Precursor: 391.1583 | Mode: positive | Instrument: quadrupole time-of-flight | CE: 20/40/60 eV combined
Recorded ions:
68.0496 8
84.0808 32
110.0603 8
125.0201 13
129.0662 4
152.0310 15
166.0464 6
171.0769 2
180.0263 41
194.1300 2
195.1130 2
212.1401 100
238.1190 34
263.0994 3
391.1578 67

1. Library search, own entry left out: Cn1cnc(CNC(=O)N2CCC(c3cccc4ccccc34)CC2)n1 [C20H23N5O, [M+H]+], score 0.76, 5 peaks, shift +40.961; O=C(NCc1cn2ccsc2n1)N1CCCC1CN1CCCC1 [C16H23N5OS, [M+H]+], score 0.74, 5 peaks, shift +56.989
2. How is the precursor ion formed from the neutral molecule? [M+H]+
3. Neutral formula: C19H20F2N4O3
4. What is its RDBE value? 11
5. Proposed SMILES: O=C(c1cc2c(F)c(F)ccc2[nH]1)N1CCC(N2C(=O)OC3CNCC32)CC1
